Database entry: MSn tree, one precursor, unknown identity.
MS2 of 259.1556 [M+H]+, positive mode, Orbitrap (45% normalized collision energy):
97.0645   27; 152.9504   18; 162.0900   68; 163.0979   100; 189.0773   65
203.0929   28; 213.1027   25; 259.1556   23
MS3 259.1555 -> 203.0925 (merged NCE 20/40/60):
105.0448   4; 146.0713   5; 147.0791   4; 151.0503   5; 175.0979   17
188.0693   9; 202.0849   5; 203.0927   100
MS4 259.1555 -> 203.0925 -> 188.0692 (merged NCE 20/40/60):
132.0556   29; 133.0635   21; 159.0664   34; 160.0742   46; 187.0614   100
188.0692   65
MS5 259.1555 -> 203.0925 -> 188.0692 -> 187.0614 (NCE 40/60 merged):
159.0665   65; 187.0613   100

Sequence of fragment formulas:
C14H19N4O+ -(C4H8)-> C10H11N4O+ -(CH3)-> C9H8N4O+ -(H)-> C9H7N4O+
Top-ranked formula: C14H18N4O
Elucidated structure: C1(C(=O)Nc2cnc3c(c2)c(C)nn3C)CC1(C)C
